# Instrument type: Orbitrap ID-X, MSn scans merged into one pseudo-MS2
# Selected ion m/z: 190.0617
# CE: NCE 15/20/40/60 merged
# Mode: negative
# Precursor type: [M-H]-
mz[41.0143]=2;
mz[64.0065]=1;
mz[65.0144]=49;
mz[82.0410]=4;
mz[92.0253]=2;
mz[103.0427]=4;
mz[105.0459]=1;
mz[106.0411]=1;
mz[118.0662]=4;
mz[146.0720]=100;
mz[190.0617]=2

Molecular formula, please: C9H9N3O2
Deduced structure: Cc1nc2ccnn2c(C)c1C(=O)O
